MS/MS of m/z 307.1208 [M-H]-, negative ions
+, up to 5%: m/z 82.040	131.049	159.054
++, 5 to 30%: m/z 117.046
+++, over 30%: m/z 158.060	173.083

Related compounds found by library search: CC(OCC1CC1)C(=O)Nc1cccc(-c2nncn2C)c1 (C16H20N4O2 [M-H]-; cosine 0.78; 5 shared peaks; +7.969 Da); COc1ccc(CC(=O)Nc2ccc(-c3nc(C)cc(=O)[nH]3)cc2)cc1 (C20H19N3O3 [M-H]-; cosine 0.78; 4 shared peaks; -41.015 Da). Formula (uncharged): C17H16N4O2. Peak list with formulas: 173.083 C9H9N4-. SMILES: Cn1cnc(-c2cccc(NC(=O)Cc3ccc(O)cc3)c2)n1. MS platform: Bruker timsTOF Pro 2. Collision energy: 40 eV. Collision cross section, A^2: 186.3.
